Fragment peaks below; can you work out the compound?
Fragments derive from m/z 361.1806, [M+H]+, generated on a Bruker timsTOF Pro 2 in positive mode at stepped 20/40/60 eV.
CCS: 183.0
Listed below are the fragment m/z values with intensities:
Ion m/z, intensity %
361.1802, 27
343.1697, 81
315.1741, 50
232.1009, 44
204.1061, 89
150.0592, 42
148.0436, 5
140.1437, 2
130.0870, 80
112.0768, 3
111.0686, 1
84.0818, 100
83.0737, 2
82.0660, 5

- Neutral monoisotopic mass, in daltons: 360.1719
- Precursor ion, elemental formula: C16H29N2O5S+
- Give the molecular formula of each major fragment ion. 343.1697 C16H27N2O4S+; 315.1741 C15H27N2O3S+; 232.1009 C10H18NO3S+; 204.1061 C9H18NO2S+; 150.0592 C5H12NO2S+; 130.0870 C6H12NO2+; 84.0818 C5H10N+; 82.0660 C5H8N+
- State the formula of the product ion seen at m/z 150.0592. C5H12NO2S+
- What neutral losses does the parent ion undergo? H2O (water) to 343.1697, CH2O2 (formic acid (or H2O + CO)) to 315.1741
- Substructure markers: 84.0818 = tetrahydropyridinium (piperidine type)
- Elemental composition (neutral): C16H28N2O5S
- how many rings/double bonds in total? 4
- What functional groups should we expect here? carboxylic acid, amide, sulfonamide, piperidine
- What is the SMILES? C1(C(=O)O)CCCCN1C(=O)C1CCN(S(=O)(=O)CCCC)CC1
- Give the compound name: 1-[1-(butane-1-sulfonyl)piperidine-4-carbonyl]piperidine-2-carboxylic acid
